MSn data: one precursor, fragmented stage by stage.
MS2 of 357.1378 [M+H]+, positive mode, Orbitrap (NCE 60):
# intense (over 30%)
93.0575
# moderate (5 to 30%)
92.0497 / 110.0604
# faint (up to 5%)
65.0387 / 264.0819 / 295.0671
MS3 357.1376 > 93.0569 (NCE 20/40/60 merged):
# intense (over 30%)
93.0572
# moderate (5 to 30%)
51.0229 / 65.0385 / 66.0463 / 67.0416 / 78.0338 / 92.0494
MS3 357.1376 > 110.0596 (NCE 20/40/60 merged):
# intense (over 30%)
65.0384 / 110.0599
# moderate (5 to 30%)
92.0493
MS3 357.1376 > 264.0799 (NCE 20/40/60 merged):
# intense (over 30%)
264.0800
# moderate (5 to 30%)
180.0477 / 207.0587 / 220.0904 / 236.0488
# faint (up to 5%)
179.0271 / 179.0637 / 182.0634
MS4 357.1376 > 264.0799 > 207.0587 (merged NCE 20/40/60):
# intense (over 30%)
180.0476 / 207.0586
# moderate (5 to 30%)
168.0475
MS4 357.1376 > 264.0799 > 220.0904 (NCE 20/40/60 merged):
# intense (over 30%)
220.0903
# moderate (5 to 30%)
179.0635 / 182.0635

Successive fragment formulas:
C18H21N4O2S+ -(C12H14N3O2S)-> C6H7N+
C18H21N4O2S+ -(C6H7N)-> C12H14N3O2S+ -(C2H3NO)-> C10H11N2OS+
C18H21N4O2S+ -(C6H7N)-> C12H14N3O2S+ -(CO2)-> C11H14N3S+
Formula	C18H20N4O2S
Smiles	n1ccccc1CSc1c(CCC)cnc2c1c(=O)n(C)c(=O)n2C
